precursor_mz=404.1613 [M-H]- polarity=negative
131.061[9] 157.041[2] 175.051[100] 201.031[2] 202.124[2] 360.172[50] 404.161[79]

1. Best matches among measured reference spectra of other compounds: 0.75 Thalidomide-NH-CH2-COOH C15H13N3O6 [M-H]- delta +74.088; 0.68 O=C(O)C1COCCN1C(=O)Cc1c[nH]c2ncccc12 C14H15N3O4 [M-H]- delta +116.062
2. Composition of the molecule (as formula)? C23H23N3O4
3. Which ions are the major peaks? 360.172 C22H22N3O2-, 175.051 C9H7N2O2-, 131.061 C8H7N2-
4. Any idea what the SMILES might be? CC(C)c1ccc(N2CCC(C(=O)OCc3cc(=O)n4ccccc4n3)C2=O)cc1
5. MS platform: Bruker timsTOF Pro 2
6. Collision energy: 20 eV
7. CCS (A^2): 212.3
